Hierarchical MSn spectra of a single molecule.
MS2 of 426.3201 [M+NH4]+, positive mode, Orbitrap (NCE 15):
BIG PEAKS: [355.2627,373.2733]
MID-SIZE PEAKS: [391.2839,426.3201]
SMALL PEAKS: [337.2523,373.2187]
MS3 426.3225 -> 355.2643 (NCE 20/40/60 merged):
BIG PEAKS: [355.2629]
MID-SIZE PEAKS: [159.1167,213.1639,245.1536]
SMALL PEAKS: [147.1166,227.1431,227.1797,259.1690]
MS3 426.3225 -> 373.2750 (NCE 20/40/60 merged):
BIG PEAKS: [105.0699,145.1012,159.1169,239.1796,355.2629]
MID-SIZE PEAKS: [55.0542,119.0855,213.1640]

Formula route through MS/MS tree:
C24H44NO5+ -(H9NO3)-> C24H35O2+
C24H44NO5+ -(H7NO2)-> C24H37O3+
Question: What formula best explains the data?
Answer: C24H40O5
Question: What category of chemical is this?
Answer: Lipids and lipid-like molecules > Steroids and steroid derivatives > Bile acids, alcohols and derivatives
Question: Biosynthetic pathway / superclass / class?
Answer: Terpenoids > Steroids
Question: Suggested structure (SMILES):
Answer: CC(CCC(=O)O)C1CCC2C3C(O)CC4CC(O)CCC4(C)C3CC(O)C12C
Question: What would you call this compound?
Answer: cholic acid
